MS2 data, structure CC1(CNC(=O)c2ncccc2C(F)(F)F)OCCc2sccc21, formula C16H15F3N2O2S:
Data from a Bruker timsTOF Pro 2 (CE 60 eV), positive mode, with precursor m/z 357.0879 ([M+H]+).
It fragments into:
s [over 30%]: m/z 134.0196, 146.0222
m [5 to 30%]: m/z 77.0399, 91.0554, 97.0117, 103.0552, 105.0709, 111.0271, 115.0550, 125.0427, 126.0158, 137.0427, 149.0430, 150.0388, 164.0536, 165.0613
